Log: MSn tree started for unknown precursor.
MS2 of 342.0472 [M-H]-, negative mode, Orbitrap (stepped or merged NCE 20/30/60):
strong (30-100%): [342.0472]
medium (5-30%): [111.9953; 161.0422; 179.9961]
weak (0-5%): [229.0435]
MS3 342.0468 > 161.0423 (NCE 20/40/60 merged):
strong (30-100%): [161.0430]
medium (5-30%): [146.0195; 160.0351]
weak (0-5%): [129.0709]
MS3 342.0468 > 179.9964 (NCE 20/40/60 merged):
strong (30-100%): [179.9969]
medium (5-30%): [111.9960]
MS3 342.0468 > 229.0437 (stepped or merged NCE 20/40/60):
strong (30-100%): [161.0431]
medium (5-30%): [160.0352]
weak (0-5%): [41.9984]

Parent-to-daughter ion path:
C17H13ClN3OS- -(C5H4ClN)-> C12H9N2OS-
1. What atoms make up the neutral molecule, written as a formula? C17H14ClN3OS
2. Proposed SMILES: Cc1ccc(-c2csc(NC(=O)c3cccnc3Cl)n2)c(C)c1
